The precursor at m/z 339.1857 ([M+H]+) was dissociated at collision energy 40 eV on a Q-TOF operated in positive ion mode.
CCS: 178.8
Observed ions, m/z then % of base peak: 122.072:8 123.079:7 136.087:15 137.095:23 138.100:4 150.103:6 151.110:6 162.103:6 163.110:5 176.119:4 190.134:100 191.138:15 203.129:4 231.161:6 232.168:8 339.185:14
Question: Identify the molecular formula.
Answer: C16H26N4O2S
Question: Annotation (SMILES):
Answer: Cc1cc(N2CCCC(N(C3CCC3)S(C)(=O)=O)CC2)ncn1
